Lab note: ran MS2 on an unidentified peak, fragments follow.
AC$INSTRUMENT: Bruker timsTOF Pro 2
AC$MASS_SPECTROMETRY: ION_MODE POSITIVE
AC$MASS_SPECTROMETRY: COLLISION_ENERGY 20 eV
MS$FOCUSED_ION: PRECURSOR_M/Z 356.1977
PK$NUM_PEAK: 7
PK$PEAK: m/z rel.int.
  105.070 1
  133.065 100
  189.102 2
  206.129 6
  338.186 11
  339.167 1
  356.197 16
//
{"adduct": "[M+H]+", "formula": "C20H25N3O3", "smiles": "CCc1ccccc1C(=O)NCC1CC(c2nc(C3CC3)no2)CC1O", "name": "N-{[(1R,2R,4S)-4-(3-cyclopropyl-1,2,4-oxadiazol-5-yl)-2-hydroxycyclopentyl]methyl}-2-ethylbenzamide"}
